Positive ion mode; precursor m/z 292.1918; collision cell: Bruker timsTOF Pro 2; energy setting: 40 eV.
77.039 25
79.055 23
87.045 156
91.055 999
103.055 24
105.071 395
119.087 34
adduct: [M+H]+
candidate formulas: C10H25N7OS (+1.4 ppm), C17H25NO3 (+3.7 ppm), C14H29NO3S (-7.9 ppm), C10H22FN7O2 (+9.0 ppm); 10 CHNOPSFCl formulas within 10 ppm
formula: C17H25NO3
diagnostic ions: 77.039 = phenyl
smiles: CCC(CC)(CNC(=O)C1COCCO1)c1ccccc1
